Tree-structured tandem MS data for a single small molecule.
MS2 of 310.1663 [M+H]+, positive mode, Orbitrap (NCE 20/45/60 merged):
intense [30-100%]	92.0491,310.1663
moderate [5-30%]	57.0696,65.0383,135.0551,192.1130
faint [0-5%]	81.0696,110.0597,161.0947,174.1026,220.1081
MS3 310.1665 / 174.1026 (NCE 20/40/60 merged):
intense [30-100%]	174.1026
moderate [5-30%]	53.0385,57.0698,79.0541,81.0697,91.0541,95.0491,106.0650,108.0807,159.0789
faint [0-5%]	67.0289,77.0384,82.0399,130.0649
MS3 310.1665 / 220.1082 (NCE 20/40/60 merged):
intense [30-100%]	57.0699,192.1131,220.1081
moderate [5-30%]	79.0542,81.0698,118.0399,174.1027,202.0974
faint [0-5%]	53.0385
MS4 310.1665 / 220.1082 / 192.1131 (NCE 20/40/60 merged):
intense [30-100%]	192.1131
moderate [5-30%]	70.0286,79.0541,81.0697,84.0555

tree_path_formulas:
C17H20N5O+, minus C7H8N2O gives C10H12N3+
- Identify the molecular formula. C17H19N5O
- Molecule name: 7-TERT-BUTYL-N-[(PYRIDIN-3-YL)METHYL]PYRAZOLO[1,5-A]PYRIMIDINE-5-CARBOXAMIDE
- Candidate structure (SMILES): CC(C)(C)c1cc(C(=O)NCc2cccnc2)nc2ccnn12
